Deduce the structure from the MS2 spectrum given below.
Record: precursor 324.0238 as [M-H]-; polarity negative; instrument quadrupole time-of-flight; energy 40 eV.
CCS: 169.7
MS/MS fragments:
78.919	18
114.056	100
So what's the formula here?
C14H16BrNO3
Translate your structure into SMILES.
O=C(O)C1CCCN1C(=O)CCc1cccc(Br)c1
